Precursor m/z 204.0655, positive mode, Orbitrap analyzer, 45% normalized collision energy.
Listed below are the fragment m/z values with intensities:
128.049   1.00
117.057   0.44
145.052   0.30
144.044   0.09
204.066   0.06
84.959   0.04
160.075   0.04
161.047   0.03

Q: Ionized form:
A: [M+H]+
Q: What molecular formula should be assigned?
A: C11H9NO3
Q: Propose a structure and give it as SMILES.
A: COc1cnc2ccccc2c1C(=O)O
Q: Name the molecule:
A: 3-methoxyquinoline-4-carboxylic acid
